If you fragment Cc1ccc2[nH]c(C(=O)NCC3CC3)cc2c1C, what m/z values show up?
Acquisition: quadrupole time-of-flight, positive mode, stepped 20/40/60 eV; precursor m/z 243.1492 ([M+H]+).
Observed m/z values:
[172.077, 100] "C11H10NO+"
[117.070, 79]
[243.150, 45] "C15H19N2O+"
[146.097, 38] "C10H12N+"
[144.081, 28] "C10H10N+"
[131.073, 16] "C9H9N+"
[115.055, 13] "C9H7+"
CCS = 159.3
